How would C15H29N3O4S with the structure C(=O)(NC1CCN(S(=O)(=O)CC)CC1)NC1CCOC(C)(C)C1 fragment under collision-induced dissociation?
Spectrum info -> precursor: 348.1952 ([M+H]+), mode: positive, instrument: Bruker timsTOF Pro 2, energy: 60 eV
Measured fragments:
strong (>30%): 84.082
medium (5-30%): 74.061 80.050 82.066 95.087 112.113 122.028 176.075
weak (<5%): 69.071 91.055 93.071
CCS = 177.2
